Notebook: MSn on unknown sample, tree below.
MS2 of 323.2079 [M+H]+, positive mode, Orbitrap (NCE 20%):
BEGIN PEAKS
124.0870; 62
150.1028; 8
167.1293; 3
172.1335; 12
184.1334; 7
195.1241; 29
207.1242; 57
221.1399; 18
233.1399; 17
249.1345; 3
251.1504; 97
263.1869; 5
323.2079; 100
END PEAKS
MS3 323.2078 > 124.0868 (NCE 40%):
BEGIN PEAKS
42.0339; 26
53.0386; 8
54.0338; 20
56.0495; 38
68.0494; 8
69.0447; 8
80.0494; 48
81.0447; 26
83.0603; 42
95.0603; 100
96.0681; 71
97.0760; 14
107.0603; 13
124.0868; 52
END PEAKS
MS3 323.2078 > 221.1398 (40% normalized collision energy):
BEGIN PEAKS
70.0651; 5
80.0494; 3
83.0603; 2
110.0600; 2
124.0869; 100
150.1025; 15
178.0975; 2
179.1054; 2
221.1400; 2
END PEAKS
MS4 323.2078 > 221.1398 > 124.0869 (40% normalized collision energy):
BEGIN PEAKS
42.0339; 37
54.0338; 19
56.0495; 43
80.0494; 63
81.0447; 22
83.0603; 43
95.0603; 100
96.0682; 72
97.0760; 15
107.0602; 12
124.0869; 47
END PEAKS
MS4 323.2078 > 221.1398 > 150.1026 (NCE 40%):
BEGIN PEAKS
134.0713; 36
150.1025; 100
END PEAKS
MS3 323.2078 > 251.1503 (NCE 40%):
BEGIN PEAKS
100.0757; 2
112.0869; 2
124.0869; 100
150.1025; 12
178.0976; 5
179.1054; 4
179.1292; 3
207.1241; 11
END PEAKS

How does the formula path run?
C16H27N4O3+ -(C10H17NO3)-> C6H10N3+
C16H27N4O3+ -(C5H10O2)-> C11H17N4O+ -(C5H7NO)-> C6H10N3+
C16H27N4O3+ -(C5H10O2)-> C11H17N4O+ -(C3H5NO)-> C8H12N3+
C16H27N4O3+ -(C4H8O)-> C12H19N4O2+
1. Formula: C16H26N4O3
2. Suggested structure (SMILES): Cc1cc(N2CCC(N3CC(CO)OC(C)(C)C3)C2=O)n(C)n1
